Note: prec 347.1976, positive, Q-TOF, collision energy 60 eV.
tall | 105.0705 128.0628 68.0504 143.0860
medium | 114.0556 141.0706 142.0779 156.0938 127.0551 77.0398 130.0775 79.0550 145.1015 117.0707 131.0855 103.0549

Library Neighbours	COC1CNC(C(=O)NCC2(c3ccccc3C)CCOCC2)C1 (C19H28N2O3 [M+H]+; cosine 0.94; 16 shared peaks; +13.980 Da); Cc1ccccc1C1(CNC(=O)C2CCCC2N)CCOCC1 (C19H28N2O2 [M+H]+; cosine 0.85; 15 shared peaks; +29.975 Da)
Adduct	[M+H]+
Formula	C19H26N2O4
Groups	carboxylic acid; amide; secondary amine; benzene ring; pyrrolidine
Smiles	Cc1ccccc1C1(CNC(=O)C2CCC(C(=O)O)N2)CCOCC1
